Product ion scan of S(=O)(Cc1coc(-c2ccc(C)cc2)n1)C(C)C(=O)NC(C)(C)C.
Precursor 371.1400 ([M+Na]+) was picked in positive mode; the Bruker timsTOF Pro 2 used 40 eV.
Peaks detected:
tall: 151.097 [C7H14NNaO+]; 199.064 [C7H14NNaO2S+]
medium: 95.034 [C3H6NNaO+]; 98.987 [C2H4NaOS+]; 123.065 [C5H10NNaO+]; 136.073 [C6H11NNaO+]
short: 150.087 [C7H13NNaO+]; 243.032
